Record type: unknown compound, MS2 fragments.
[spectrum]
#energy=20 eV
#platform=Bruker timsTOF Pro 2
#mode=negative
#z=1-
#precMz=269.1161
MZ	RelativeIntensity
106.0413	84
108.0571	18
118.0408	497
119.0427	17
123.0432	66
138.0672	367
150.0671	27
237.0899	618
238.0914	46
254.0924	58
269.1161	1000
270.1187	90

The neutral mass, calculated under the [M-H]- assumption, is 269.1161 + 1.0073 = 270.1234 Da.
25 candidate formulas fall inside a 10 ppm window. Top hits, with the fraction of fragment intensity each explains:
C15H17F3O +0.8 ppm, 92%
C13H14N6O +1.7 ppm, 92%
C12H18N2O5 +6.7 ppm, 92%
Spectrum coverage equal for C13H14N6O and C15H17F3O. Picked C13H14N6O, +1.7 ppm, RDBE 10.
Sub-formulas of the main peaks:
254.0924 C12H10N6O-, loss of a methyl radical (CH3)
237.0899 C12H9N6-, loss of methanol (CH4O)
138.0672 C6H8N3O-, loss of C7H5N3
118.0408 C6H4N3-, loss of C7H9N3O
106.0413 C5H4N3-, loss of C8H9N3O
For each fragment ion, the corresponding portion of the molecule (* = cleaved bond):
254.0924 *OC1CC(c2ncn[nH]2)N(c2ccc(C#N)nc2)C1
237.0899 *C1CC(c2ncn[nH]2)N(c2ccc(C#N)nc2)C1
138.0672 *C(CC(*)c1ncn[nH]1)OC
118.0408 *N(*)c1ccc(C#N)nc1
These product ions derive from COC1CC(c2ncn[nH]2)N(c2ccc(C#N)nc2)C1, molecular formula C13H14N6O.
